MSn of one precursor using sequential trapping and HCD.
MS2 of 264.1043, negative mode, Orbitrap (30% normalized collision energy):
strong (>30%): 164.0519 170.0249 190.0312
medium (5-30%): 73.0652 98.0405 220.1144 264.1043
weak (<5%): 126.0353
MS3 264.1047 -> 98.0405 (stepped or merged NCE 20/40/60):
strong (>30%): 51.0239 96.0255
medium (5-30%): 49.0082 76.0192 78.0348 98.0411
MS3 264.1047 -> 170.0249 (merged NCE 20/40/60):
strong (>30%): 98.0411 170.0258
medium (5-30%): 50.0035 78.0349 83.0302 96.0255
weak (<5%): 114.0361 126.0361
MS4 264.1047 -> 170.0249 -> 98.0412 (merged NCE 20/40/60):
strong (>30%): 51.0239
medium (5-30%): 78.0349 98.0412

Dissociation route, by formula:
C11H16F2NO4- -(C6H11FO4)-> C5H5FN-
Fragmented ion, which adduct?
[M-H]-
Molecular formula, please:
C11H17F2NO4
What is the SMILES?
CC(C)(C)OC(=O)N1CCC(F)(F)CC1C(=O)O
